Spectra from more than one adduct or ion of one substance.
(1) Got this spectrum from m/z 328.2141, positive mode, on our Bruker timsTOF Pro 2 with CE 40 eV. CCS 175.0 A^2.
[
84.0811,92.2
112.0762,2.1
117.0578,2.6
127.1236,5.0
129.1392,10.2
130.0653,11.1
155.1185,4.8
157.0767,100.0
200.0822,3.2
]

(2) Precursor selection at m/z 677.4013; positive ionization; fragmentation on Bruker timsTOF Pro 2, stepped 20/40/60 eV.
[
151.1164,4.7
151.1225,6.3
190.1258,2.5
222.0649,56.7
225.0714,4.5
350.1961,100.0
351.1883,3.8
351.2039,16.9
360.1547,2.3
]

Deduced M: 327.2068 from 328.2141 as [M+H]+, 327.2060 from 677.4013 as [2M+Na]+.
formula	C18H25N5O
fragments	from the [2M+Na]+ precursor, 350.1961 C18H25N5NaO+, 222.0649 C11H9N3NaO+
name	3-(dimethylamino)-N-{[2-(1H-pyrazol-1-yl)phenyl]methyl}piperidine-1-carboxamide
smiles	CN(C)C1CCCN(C(=O)NCc2ccccc2-n2cccn2)C1
